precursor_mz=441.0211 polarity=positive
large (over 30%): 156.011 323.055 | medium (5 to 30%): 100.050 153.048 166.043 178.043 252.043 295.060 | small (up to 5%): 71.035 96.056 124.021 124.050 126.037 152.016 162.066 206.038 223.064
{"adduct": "[M+H]+", "formula": "C13H12N8O4S3", "fragments": "323.055 C11H11N6O4S+, 295.060 C10H11N6O3S+, 156.011 C6H6NO2S+", "class": "Lactams / Beta lactams", "smiles": "C(Sc1nncs1)C1=C(C(=O)O)N2C(=O)C(NC(=O)Cn3cnnn3)C2SC1", "name": "Ceftezole", "instrument": "Orbitrap ID-X", "collision_energy": "NCE 15%"}
